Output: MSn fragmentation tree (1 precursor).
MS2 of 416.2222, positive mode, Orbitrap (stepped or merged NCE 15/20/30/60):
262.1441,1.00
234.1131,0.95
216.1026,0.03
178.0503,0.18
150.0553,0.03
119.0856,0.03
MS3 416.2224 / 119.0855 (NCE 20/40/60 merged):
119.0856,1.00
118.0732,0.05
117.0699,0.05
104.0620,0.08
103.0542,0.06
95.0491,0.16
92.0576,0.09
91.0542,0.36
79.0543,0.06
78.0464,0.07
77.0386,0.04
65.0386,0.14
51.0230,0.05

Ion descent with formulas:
C27H30NO3+, minus C18H19NO3 gives C9H11+
Q: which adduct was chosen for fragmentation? [M+H]+
What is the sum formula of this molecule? C27H29NO3
How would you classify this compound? Organoheterocyclic compounds > Quinolines and derivatives > Phenylquinolines
Give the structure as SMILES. c1cccc(-c2ccc(C3C(C(=O)OCC)=C(C)NC4=C3C(=O)CC(C)(C)C4)cc2)c1
Putative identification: ITD-1
